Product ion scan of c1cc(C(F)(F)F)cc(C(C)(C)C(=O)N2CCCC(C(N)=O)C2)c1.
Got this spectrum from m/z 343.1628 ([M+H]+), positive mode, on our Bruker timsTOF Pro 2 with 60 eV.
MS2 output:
mz,intensity,formula
84.0815,6,C5H10N+
109.0455,8,
159.0422,100,
187.0737,7,C10H10F3+
